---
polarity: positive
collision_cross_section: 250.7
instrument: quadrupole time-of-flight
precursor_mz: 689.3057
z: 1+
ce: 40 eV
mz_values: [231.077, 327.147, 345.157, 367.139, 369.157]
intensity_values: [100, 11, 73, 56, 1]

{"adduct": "[2M+H]+", "formula": "C17H20N4O4", "smiles": "CCc1nc(COc2ccc(C(=O)NC3CCN(C)C3=O)cc2)no1", "name": "4-[(5-ethyl-1,2,4-oxadiazol-3-yl)methoxy]-N-(1-methyl-2-oxopyrrolidin-3-yl)benzamide"}
